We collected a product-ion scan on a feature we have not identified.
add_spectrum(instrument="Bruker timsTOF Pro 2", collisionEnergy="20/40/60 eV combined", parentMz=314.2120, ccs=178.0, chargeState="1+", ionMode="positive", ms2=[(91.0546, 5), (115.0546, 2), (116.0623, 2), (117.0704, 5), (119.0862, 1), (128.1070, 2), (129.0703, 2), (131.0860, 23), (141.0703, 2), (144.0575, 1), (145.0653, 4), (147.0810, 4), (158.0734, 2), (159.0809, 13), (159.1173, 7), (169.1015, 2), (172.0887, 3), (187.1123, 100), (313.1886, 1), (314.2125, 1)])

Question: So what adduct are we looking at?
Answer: [M+H]+
Question: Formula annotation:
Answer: C20H27NO2
Question: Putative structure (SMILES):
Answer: c1c2c(cc3c1OCCCC3NC1CC3OCCCC13)CCC2
